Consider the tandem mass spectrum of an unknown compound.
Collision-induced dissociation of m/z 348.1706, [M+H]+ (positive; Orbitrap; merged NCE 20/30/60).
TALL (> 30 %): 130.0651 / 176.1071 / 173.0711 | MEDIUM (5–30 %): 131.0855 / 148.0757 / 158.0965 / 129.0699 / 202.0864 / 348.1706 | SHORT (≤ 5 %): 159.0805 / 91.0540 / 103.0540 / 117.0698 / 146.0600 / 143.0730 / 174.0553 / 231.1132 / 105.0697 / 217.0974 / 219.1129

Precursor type [M+H]+; M(neutral) = 348.1706 - 1.0073 = 347.1633 Da.
We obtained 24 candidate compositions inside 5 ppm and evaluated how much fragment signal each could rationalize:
C21H21N3O2 -0.2 ppm, 100%
C12H23FN7O2P -0.5 ppm, 100%
C18H22FN3O3 -3.4 ppm, 100%
C14H18FN9O +4.3 ppm, 95%
Tied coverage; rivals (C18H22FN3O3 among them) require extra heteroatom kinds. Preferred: C21H21N3O2, -0.2 ppm, RDBE 13.
Formulas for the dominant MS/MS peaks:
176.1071 C11H14NO+, loss of C10H8N2O
173.0711 C10H9N2O+, loss of C11H13NO
148.0757 C9H10NO+, loss of C12H12N2O
131.0855 C10H11+, loss of C11H11N3O2
130.0651 C9H8N+, loss of C12H14N2O2
Product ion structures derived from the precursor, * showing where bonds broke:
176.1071 *N1CCC2(C1)OCc1ccccc12
173.0711 *C(=O)NCc1cccc2cc[nH]c12
130.0651 *Cc1cccc2cc[nH]c12
With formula C21H21N3O2, the structure that explains the spectrum is O=C(NCc1cccc2cc[nH]c12)N1CCC2(C1)OCc1ccccc12.
The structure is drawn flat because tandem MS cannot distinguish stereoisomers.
